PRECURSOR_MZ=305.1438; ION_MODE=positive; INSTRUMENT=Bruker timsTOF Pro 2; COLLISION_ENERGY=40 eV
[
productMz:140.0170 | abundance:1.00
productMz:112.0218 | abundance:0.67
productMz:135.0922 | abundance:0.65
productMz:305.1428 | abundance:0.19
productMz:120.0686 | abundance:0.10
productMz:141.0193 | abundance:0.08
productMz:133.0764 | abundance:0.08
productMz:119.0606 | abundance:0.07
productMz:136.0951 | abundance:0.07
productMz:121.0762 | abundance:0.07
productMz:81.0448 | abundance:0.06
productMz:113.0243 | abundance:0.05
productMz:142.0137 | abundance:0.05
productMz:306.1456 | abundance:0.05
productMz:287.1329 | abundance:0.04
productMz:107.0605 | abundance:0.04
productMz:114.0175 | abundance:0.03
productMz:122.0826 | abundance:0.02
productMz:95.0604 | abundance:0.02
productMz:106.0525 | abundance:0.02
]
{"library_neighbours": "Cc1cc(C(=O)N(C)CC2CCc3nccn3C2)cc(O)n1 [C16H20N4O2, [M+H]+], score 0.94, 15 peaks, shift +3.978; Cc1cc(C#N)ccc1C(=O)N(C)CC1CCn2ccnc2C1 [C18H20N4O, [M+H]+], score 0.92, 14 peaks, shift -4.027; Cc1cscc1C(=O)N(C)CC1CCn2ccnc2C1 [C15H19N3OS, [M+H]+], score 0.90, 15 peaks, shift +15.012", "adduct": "[M+H]+", "neutral_mass": "304.1358", "formula": "C15H20N4OS", "fragments": "140.0170 C6H6NOS+, 135.0922 C8H11N2+, 133.0764 C8H9N2+, 121.0762 C7H9N2+, 120.0686 C7H8N2+, 119.0606 C7H7N2+, 112.0218 C5H6NS+, 81.0448 C4H5N2+", "smiles": "CCc1ncc(C(=O)N(C)CC2CCc3nccn3C2)s1", "name": "2-ethyl-N-({5H,6H,7H,8H-imidazo[1,2-a]pyridin-6-yl}methyl)-N-methyl-1,3-thiazole-5-carboxamide"}
